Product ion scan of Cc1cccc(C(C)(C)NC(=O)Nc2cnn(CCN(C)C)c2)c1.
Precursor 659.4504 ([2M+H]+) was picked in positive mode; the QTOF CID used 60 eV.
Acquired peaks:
198.136 100 C8H16N5O+
133.102 65 C10H13+
72.082 44 C4H10N+
330.227 40 C18H28N5O+
181.108 17 C8H13N4O+
105.071 10
153.075 9
Collision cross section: 250.6
